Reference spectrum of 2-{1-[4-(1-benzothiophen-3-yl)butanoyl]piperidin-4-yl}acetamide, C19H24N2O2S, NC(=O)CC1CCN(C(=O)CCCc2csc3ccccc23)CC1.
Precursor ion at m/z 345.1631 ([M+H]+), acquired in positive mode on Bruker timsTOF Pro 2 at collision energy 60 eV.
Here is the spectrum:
>30%: [82.0656 [C5H8N+], 147.0273 [C9H7S+]]
5-30%: [83.0494 [C5H7O+], 126.0922 [C7H12NO+], 128.0626, 134.0196 [C8H6S+], 141.0707, 142.0782, 160.0352 [C10H8S+], 161.0423 [C10H9S+], 175.0585 [C11H11S+], 184.0349 [C12H8S+], 185.0425 [C12H9S+]]
<5%: [80.0500 [C5H6N+], 115.0546, 117.0709, 152.0627]
CCS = 177.2
